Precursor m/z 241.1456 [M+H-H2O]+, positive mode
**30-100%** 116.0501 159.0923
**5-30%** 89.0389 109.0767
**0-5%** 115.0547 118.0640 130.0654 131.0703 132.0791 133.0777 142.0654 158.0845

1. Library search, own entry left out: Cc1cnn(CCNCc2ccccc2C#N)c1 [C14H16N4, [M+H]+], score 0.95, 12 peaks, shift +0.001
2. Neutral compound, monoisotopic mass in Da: 258.1481
3. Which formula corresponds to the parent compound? C14H18N4O
4. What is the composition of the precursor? C14H17N4+
5. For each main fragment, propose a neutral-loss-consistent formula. 159.0923 C10H11N2+; 158.0845 C10H10N2+; 130.0654 C9H8N+; 116.0501 C8H6N+; 89.0389 C7H5+
6. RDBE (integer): 8
7. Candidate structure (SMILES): Cc1[nH]ncc1C(=O)NC(C)CNc1ccccc1
8. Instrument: Bruker timsTOF Pro 2
9. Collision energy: 40 eV
10. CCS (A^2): 153.5
